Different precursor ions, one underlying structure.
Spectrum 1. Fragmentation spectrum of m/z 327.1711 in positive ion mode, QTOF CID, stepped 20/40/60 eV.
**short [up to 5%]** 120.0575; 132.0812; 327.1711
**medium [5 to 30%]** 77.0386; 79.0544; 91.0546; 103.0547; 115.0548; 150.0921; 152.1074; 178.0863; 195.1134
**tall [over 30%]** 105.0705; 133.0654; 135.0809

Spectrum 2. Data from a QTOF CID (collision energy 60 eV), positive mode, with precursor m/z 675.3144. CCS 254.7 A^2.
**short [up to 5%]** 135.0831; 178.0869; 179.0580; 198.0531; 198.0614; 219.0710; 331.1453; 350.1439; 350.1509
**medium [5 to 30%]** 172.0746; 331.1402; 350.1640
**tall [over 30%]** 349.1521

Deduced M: 326.1638 from 327.1711 as [M+H]+; 326.1626 from 675.3144 as [2M+Na]+.
Formula: C19H22N2O3
Fragments: from the [2M+Na]+ precursor, 349.1521 C19H22N2NaO3+; 172.0746 C11H10NO+
Name: 3-[(1S,2R)-2-hydroxy-2,3-dihydro-1H-inden-1-yl]-1-[2-(2-methoxyphenyl)ethyl]urea
Smiles: COc1ccccc1CCNC(=O)NC1c2ccccc2CC1O
